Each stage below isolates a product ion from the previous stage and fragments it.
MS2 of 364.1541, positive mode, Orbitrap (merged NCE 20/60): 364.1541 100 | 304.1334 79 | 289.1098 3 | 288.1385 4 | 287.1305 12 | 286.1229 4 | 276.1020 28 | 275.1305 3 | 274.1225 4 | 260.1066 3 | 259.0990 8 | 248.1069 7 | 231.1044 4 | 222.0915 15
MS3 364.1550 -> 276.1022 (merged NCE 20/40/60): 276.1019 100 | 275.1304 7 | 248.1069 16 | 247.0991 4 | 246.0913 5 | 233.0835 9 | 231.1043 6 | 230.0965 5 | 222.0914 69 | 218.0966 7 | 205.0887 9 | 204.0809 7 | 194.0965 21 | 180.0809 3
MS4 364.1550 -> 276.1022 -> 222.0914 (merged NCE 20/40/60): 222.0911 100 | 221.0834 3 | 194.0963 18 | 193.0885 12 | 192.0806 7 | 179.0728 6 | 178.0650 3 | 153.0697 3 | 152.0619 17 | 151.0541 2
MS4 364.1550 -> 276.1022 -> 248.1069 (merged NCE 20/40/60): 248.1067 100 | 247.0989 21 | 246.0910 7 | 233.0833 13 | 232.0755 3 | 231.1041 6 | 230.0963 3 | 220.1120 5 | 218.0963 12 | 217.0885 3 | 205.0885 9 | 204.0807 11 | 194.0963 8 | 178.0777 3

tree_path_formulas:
C22H22NO4+ -(C4H8O2)-> C18H14NO2+ -(C3H2O)-> C15H12NO+
C22H22NO4+ -(C4H8O2)-> C18H14NO2+ -(CO)-> C17H14NO+
ADDUCT	[M+H]+
FORMULA	C22H21NO4
SMILES	COC(=O)C(O)c1c(C)nc2ccccc2c1-c1ccc2c(c1)CCCO2
